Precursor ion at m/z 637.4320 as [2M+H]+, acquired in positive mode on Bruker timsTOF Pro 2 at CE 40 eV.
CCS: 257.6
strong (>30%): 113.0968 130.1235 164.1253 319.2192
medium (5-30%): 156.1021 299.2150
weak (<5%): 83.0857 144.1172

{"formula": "C16H28F2N2O2", "fragments": "319.2192 C16H29F2N2O2+; 164.1253 C8H16F2N+; 156.1021 C8H14NO2+; 130.1235 C7H16NO+; 113.0968 C7H13O+", "smiles": "CC1COCCC1CNC(=O)NC(C)C1CCC(F)(F)CC1"}
